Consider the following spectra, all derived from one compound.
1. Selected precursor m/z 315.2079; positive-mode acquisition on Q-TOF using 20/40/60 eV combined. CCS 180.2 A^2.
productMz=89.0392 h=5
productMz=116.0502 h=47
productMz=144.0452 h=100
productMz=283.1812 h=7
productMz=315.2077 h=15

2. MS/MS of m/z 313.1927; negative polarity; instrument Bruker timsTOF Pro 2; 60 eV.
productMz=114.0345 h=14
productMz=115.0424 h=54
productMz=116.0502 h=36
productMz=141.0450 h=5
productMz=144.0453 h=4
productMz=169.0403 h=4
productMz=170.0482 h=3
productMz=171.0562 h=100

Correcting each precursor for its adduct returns 314.2006 from 315.2079 as [M+H]+; 314.2000 from 313.1927 as [M-H]-.
Question: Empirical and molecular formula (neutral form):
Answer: C19H26N2O2
Question: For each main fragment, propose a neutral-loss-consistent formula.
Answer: from the [M-H]- precursor, 171.0562 C10H7N2O-; 141.0450 C9H5N2-; 116.0502 C8H6N-; 115.0424 C8H5N-; 114.0345 C8H4N-
Question: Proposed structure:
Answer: COCCC1(CNC(=O)c2ccc3cc[nH]c3c2)CCCCC1
Question: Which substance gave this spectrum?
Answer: N-{[1-(2-methoxyethyl)cyclohexyl]methyl}-1H-indole-6-carboxamide
